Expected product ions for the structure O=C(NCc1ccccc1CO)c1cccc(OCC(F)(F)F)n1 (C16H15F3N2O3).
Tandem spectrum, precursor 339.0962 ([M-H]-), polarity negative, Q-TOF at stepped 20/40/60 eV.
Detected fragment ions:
251.0821 100 C15H11N2O2-
319.0898 96 C16H13F2N2O3-
339.0962 42 C16H14F3N2O3-
136.0212 31
223.0871 29 C14H11N2O-
116.0506 20 C8H6N-
144.0462 15
321.0852 10 C16H12F3N2O2-
CCS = 184.3
